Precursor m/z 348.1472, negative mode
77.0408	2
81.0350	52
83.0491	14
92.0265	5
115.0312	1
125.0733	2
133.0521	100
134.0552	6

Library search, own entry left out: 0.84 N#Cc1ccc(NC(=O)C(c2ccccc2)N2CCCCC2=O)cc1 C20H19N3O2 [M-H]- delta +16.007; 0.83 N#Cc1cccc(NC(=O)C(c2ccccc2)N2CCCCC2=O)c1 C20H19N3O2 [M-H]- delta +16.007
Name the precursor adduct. [M-H]-
What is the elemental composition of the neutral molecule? C19H19N5O2
Formula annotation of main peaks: 133.0521 C6H5N4-, 83.0491 C5H7O-, 81.0350 C5H5O-
Proposed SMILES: O=C1CCCCN1C(C(=O)Nc1ccnc2ccnn12)c1ccccc1
MS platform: Bruker timsTOF Pro 2
Energy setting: 60 eV
Collision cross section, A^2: 184.3
